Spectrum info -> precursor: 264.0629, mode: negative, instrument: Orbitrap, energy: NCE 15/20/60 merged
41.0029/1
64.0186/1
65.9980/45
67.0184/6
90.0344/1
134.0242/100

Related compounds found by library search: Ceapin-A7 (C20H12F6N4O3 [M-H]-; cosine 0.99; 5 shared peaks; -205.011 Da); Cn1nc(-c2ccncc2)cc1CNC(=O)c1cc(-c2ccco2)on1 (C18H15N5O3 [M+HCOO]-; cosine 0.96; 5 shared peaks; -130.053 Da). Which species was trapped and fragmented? [M-H]-. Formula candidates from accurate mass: C11H11N3O5 (+1.2 ppm), C12H15N3S2 (-2.1 ppm), C8H12FN3O6 (-3.2 ppm), C8H15ClF3NO3 (+3.5 ppm), C12H7N7O (-3.9 ppm); 14 CHNOPSFCl formulas within 5 ppm. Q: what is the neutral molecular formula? C11H11N3O5. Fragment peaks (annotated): 134.0242 C7H4NO2-, 67.0184 C4H3O-, 65.9980 C3NO-. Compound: 3-{[5-(furan-2-yl)-1,2-oxazol-3-yl]formamido}-2-hydroxypropanamide. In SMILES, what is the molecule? NC(=O)C(O)CNC(=O)c1cc(-c2ccco2)on1.
